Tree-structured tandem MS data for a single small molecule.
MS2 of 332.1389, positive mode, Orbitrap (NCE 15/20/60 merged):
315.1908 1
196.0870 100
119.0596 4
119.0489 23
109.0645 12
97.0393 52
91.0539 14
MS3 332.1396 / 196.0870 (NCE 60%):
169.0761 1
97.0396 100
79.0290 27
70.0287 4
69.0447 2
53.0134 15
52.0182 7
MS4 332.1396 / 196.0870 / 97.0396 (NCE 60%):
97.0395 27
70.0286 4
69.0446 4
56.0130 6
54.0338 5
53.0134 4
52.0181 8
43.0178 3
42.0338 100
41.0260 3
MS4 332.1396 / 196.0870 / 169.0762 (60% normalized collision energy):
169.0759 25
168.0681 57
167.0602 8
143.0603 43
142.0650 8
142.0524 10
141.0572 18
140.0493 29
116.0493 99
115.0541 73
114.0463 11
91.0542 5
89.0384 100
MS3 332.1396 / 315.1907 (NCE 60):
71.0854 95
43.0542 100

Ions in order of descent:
C20H18N3O2+, minus C8H8O2 gives C12H10N3+, minus CHN gives C11H9N2+
How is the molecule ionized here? [M+H]+. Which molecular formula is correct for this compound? C20H17N3O2. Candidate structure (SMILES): Cc1cccc(C(=O)N(C(=O)c2cccc(C)c2)c2ncccn2)c1.
